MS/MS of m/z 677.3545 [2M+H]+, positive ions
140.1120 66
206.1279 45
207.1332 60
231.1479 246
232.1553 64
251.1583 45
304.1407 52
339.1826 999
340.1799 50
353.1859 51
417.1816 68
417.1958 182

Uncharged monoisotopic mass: 338.1743. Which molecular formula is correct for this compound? C19H22N4O2. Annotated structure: COc1ccc2[nH]cc(C3CCN(C(=O)c4cn[nH]c4C)CC3)c2c1. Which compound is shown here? 5-methoxy-3-[1-(5-methyl-1H-pyrazole-4-carbonyl)piperidin-4-yl]-1H-indole. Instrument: Bruker timsTOF Pro 2. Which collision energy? stepped 20/40/60 eV. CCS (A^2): 253.6.
